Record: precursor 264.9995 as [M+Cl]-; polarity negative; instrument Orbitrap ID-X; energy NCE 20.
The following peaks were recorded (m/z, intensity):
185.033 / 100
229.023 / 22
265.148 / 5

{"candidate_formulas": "C8H16Cl2OS (+0.9 ppm), C9H5F3N2O2 (-0.9 ppm), C14H8ClF (+1.1 ppm), C7H10N4OS2 (+2.2 ppm); 11 CHNOPSFCl formulas within 5 ppm", "formula": "C9H5F3N2O2", "precursor_ion": "C9H5ClF3N2O2-", "fragments": "229.023 C9H4F3N2O2-, 185.033 C8H4F3N2-", "name": "2-(Trifluoromethyl)imidazo[1,2-a]pyridine-8-carboxylic acid", "smiles": "O=C(O)c1cccn2cc(C(F)(F)F)nc12"}
